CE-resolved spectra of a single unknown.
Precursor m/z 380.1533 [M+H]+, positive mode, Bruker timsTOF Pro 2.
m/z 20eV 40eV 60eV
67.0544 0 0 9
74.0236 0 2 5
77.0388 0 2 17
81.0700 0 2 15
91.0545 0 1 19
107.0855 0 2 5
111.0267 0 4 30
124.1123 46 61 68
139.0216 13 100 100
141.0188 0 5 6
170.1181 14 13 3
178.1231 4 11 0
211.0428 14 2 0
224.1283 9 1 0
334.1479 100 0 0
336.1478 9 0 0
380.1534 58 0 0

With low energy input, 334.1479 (C18H24NO3S+) is the prominent product ion; with high energy input, 139.0216 (C7H7OS+) is.
fragments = 334.1479 C18H24NO3S+; 211.0428 C10H11O3S+; 178.1231 C11H16NO+; 170.1181 C9H16NO2+; 139.0216 C7H7OS+; 124.1123 C8H14N+; 111.0267 C6H7S+; 91.0545 C7H7+
formula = C19H25NO5S
name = 1-[3-(4-methylbenzenesulfonyl)propanoyl]-octahydro-1H-indole-2-carboxylic acid
smiles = Cc1ccc(S(=O)(=O)CCC(=O)N2C(C(=O)O)CC3CCCCC32)cc1
